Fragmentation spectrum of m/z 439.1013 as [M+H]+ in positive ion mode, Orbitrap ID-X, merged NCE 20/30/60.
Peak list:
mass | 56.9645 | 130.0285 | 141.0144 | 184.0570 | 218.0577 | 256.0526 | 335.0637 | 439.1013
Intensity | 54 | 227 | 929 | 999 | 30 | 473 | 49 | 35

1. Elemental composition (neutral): C24H17ClF2N2O2
2. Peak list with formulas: 256.0526 C15H11ClNO+; 184.0570 C9H8F2NO+; 141.0144 C7H3F2O+; 130.0285 C8H4NO+
3. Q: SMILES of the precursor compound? Cc1cc(C23c4ccccc4C(=O)N2CCN3C(=O)c2ccc(F)c(F)c2)ccc1Cl
4. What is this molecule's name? (R)-VU 6008667
